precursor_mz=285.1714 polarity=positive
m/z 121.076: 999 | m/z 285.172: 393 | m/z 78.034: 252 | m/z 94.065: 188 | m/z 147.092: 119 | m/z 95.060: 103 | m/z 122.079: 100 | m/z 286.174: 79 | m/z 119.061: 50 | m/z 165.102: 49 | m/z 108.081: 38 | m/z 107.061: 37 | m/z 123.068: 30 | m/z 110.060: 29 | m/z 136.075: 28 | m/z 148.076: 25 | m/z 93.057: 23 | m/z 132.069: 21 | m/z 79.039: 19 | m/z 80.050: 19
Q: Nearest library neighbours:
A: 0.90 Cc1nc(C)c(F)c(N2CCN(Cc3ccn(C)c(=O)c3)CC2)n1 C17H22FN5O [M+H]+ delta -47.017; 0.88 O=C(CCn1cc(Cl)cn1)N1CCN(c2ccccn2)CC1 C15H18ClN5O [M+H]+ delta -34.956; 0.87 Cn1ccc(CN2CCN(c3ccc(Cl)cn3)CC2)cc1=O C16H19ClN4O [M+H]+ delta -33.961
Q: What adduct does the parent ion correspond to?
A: [M+H]+
Q: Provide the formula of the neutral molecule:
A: C16H20N4O
Q: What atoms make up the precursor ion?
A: C16H21N4O+
Q: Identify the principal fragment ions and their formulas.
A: 121.076 C7H9N2+; 94.065 C6H8N+; 78.034 C5H4N+
Q: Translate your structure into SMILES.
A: Cn1ccc(CN2CCN(c3ccccn3)CC2)cc1=O
Q: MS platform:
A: Bruker timsTOF Pro 2
Q: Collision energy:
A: stepped 20/40/60 eV
Q: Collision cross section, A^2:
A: 168.5
